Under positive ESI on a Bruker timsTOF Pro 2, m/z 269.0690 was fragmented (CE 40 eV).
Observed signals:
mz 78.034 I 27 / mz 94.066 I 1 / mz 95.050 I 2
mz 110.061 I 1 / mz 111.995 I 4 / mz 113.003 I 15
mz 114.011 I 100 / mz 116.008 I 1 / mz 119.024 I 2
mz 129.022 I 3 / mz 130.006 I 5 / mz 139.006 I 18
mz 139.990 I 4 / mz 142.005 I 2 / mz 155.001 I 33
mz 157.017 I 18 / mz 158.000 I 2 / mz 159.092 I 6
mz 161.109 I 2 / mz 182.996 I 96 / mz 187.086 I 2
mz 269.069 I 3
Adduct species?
[M+H]+
Neutral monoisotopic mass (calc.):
268.0615
What's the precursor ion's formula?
C12H14ClN2O3+
Which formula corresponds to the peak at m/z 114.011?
C5H5ClN+
What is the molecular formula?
C12H13ClN2O3
What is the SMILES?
O=C(NC1CCCC1C(=O)O)c1ccncc1Cl
